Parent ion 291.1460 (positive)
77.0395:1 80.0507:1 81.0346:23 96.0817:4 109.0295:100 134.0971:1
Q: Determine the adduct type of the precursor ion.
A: [M+H]+
Q: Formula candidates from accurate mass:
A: C12H23N2O4P (-2.8 ppm), C14H18N4O3 (+2.9 ppm), C14H26O2S2 (+4.5 ppm), C9H16F2N8O (-9.6 ppm); 19 CHNOPSFCl formulas within 10 ppm
Q: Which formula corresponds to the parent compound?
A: C14H18N4O3
Q: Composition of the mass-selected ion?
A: C14H19N4O3+
Q: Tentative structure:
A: Cc1cc(C(=O)N2CCCC(O)(Cn3ccnn3)C2)co1
Q: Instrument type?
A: Bruker timsTOF Pro 2
Q: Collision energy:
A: 60 eV
Q: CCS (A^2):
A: 164.6
